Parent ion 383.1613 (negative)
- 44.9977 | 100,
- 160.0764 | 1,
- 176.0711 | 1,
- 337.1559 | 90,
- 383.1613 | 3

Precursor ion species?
[M+HCOO]-
Candidate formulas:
C20H22N2O3 (+0.2 ppm), C13H22N8OS (-1.9 ppm), C15H23ClN6O (+2.7 ppm); 22 CHNOPSFCl formulas within 5 ppm
What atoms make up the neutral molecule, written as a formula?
C20H22N2O3
What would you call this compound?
N-{2-[3-(methylcarbamoyl)phenyl]ethyl}-3,4-dihydro-1H-2-benzopyran-5-carboxamide
Elucidated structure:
CNC(=O)c1cccc(CCNC(=O)c2cccc3c2CCOC3)c1
Which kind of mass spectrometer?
Orbitrap ID-X
Energy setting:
NCE 15%
